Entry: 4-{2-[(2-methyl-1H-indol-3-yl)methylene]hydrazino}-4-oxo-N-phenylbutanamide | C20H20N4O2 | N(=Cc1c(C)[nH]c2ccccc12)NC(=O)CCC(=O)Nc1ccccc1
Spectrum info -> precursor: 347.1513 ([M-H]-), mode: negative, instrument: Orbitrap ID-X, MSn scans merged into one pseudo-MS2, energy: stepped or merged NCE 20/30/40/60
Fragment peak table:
41.998 , 4 | 92.051 , 5 | 98.025 , 9 | 140.038 , 3 | 146.061 , 9 | 154.054 , 22 | 155.061 , 100 | 157.077 , 2 | 172.088 , 13 | 174.056 , 5 | 254.093 , 3 | 347.150 , 4
